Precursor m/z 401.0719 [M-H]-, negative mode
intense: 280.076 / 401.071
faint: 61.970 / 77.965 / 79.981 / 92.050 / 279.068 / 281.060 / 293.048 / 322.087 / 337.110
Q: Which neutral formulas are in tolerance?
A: C19H16F2N4S2 (+1.8 ppm), C11H15FN10O2S2 (-3.3 ppm), C20H19ClN2O3S (-3.3 ppm), C11H20FN4O7PS (+4.3 ppm); 118 CHNOPSFCl formulas within 5 ppm
Q: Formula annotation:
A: C20H19ClN2O3S
Q: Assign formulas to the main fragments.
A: 79.981 H2NO2S-, 77.965 NO2S-
Q: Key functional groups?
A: ketone; sulfonamide; benzene ring; aryl chloride
Q: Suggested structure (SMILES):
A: c1cc(S(N)(=O)=O)ccc1-n1c(-c2ccc(Cl)cc2)cc(C(=O)CC)c1C
Q: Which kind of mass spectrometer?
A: Orbitrap ID-X
Q: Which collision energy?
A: stepped or merged NCE 20/45/60
